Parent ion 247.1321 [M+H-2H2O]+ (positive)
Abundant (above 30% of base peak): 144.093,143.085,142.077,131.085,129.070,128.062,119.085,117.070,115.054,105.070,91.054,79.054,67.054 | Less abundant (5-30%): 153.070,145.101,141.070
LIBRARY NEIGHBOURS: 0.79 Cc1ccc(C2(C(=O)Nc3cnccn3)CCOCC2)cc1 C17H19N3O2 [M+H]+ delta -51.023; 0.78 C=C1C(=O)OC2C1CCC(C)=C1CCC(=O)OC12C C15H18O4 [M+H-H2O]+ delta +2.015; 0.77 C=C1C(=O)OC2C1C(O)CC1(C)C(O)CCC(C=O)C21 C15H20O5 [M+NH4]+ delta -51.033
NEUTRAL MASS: 282.1467
FORMULA: C15H22O5
FRAGMENTS: 129.070 C10H9+, 105.070 C8H9+, 91.054 C7H7+
CLASS: Prenol lipids / Terpene lactones
SMILES: C=C1C(=O)OC2C1CCC(C)C(CCC(=O)O)C2(C)O
INSTRUMENT: Orbitrap ID-X
COLLISION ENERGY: 60% (normalized)
